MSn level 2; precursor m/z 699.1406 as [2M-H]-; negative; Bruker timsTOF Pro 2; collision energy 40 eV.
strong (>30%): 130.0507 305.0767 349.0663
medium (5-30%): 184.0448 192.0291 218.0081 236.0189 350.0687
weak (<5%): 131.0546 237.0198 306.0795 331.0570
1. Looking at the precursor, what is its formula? C32H29F2N4O8S2-
2. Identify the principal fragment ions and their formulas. 349.0663 C16H14FN2O4S-; 305.0767 C15H14FN2O2S-; 218.0081 C11H5FNOS-; 192.0291 C10H7FNS-
3. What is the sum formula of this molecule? C16H15FN2O4S
4. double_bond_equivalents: 10
5. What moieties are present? carboxylic acid, amide, benzene ring, morpholine, thiazole, aryl fluoride
6. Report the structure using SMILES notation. c1(F)cccc(-c2nc(CC(=O)N3CCOCC3C(=O)O)cs2)c1
